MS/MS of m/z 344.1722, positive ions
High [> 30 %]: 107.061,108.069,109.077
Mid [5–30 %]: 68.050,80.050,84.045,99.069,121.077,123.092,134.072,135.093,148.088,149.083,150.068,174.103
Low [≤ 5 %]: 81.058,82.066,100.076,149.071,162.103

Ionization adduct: [M+H]+. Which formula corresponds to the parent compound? C17H21N5O3. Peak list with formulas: 150.068 C7H8N3O+; 134.072 C7H8N3+; 123.092 C7H11N2+; 109.077 C6H9N2+; 108.069 C6H8N2+; 107.061 C6H7N2+; 84.045 C4H6NO+; 80.050 C5H6N+. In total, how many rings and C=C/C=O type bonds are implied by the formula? 10. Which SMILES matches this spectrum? Cc1cc(C(=O)N2CCOC(C)C2c2nc(C3CC3)no2)nc(C)n1. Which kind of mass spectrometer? Bruker timsTOF Pro 2. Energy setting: 60 eV. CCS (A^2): 179.3.
